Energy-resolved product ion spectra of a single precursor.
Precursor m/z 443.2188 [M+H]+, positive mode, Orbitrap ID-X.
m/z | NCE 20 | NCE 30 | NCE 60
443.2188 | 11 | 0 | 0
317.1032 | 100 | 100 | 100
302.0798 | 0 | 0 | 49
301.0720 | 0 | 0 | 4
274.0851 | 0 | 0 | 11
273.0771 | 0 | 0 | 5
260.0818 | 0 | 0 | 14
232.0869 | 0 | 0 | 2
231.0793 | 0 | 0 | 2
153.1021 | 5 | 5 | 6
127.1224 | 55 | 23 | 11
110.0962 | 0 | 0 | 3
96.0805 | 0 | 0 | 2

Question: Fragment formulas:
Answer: 317.1032 C18H13N4O2+; 302.0798 C17H10N4O2+; 260.0818 C16H10N3O+; 127.1224 C7H15N2+
Question: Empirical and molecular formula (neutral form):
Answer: C25H26N6O2
Question: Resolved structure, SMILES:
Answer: C#Cc1cccc(Nc2ncnc3cc(OC)c(NC(=O)N4CC5CCN(C)C5C4)cc23)c1
Question: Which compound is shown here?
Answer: Theliatinib
